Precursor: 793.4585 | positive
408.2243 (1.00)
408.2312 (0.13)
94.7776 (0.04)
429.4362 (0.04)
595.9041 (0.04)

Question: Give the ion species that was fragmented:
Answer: [2M+Na]+
Question: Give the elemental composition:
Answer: C22H31N3O3
Question: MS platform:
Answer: Bruker timsTOF Pro 2
Question: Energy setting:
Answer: 40 eV
Question: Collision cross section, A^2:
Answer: 289.3
